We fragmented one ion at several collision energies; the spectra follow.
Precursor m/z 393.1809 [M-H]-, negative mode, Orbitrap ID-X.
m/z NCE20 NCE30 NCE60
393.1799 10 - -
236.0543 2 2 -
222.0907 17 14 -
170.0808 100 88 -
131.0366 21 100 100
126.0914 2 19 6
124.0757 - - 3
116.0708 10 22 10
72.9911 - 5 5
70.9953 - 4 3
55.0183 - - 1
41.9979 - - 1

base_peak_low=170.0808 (C8H12NO3-); base_peak_high=131.0366 (C8H5NO-)
1. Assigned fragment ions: 222.0907 C15H12NO-, 170.0808 C8H12NO3-, 131.0366 C8H5NO-, 126.0914 C7H12NO-, 116.0708 C5H10NO2-
2. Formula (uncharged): C23H26N2O4
3. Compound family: Carboxylic acids and derivatives / Amino acids, peptides, and analogues
4. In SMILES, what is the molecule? c1cccc(COc2ccc3c(ccn3CCC(=O)NC(C(=O)O)C(C)C)c2)c1
